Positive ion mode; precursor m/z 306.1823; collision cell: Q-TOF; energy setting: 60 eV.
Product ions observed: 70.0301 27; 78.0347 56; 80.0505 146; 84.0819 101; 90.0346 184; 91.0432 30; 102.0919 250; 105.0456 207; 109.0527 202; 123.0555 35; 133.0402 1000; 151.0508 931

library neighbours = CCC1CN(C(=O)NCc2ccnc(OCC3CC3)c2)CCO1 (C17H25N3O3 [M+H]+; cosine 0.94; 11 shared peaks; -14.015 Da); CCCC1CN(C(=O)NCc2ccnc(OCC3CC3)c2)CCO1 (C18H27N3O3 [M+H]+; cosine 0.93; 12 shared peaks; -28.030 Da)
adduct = [M+H]+
formula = C16H23N3O3
precursor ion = C16H24N3O3+
fragments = 151.0508 C7H7N2O2+, 133.0402 C7H5N2O+, 102.0919 C5H12NO+
rdbe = 7
smiles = CC1CN(C(=O)NCc2ccnc(OCC3CC3)c2)CCO1
name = N-{[2-(cyclopropylmethoxy)pyridin-4-yl]methyl}-2-methylmorpholine-4-carboxamide
